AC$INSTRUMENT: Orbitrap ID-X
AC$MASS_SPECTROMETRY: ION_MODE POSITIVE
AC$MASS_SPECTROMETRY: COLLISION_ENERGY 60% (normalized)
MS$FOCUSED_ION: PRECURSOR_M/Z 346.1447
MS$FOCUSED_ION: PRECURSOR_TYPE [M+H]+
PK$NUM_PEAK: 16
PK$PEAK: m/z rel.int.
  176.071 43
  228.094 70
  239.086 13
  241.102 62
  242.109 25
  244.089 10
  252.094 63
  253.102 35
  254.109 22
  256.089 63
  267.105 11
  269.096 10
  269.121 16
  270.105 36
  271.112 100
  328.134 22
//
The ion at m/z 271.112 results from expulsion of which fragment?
C2H5NO2
Which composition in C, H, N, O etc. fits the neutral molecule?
C22H19NO3
Total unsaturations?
14
Substructure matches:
amide; methoxy; benzene ring
Identity:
HDAC8-IN-1
Can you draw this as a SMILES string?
COc1ccc(C=CC(=O)NO)c(-c2ccc(-c3ccccc3)cc2)c1
